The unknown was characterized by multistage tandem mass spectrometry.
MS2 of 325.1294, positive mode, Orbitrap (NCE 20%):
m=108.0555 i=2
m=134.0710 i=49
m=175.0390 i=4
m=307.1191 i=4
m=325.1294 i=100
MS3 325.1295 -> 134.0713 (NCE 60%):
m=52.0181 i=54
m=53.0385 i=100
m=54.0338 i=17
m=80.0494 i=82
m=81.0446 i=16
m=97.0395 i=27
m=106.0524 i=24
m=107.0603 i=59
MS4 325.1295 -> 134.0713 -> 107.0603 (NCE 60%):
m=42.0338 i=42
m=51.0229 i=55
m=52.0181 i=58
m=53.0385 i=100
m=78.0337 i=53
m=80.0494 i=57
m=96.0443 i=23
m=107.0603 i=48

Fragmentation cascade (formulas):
C17H17N4O3+ -(C10H9NO3)-> C7H8N3+ -(CHN)-> C6H7N2+
Fragmented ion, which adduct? [M+H]+. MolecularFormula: C17H16N4O3. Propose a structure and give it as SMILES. c1c(C(=O)NC2CN(c3cnccn3)C2)oc2c(OC)cccc12. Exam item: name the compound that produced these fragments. 7-methoxy-N-[1-(pyrazin-2-yl)azetidin-3-yl]-1-benzofuran-2-carboxamide.
